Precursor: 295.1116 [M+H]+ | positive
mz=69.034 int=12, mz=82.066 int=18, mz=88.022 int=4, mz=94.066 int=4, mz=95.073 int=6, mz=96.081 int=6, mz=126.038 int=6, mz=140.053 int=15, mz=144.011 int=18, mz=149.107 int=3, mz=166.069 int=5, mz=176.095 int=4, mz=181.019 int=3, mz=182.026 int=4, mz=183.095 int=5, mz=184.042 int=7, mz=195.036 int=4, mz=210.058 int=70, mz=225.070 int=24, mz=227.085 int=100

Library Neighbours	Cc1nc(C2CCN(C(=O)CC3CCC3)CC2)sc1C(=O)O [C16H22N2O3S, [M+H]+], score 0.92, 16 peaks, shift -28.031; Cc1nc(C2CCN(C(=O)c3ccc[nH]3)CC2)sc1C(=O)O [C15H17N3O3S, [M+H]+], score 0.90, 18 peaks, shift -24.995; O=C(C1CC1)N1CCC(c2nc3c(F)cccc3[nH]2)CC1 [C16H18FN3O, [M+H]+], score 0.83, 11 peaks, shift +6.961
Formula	C14H18N2O3S
Precursor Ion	C14H19N2O3S+
Smiles	C(=O)(C1CC1)N1CCC(c2nc(C)c(C(=O)O)s2)CC1
Name	2-(1-cyclopropanecarbonylpiperidin-4-yl)-4-methyl-1,3-thiazole-5-carboxylic acid
Instrument	Bruker timsTOF Pro 2
Collision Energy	40 eV
Ccs	164.0
